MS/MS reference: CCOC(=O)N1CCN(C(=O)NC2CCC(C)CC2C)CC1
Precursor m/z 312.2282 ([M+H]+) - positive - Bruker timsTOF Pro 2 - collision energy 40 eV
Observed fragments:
above 30% of base peak: 113.071, 87.092, 159.114 | 5-30%: 88.040, 85.076, 70.065, 71.060, 69.070
CCS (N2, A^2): 180.7
